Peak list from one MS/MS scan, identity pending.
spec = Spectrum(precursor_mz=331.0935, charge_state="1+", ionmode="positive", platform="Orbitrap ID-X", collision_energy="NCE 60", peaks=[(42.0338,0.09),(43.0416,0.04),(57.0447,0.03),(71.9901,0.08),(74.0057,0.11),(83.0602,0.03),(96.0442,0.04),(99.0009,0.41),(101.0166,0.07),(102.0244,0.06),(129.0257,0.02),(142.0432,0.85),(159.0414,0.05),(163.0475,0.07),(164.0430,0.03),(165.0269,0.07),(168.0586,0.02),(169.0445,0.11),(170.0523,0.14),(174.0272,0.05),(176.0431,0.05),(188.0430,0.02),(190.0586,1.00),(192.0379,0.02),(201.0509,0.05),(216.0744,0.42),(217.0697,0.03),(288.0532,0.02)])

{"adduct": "[M+H]+", "neutral_mass": "330.0875", "fragments": "216.0744 C9H9F3N3+, 190.0586 C7H7F3N3+, 174.0272 C6H3F3N3+, 170.0523 C7H6F2N3+, 142.0432 C5H8N3S+, 101.0166 C3H5N2S+, 99.0009 C3H3N2S+, 42.0338 C2H4N+", "formula": "C12H13F3N6S", "rdbe": "8", "smiles": "c1(N2CCN(c3nnc(C)s3)CC2)nccc(C(F)(F)F)n1"}
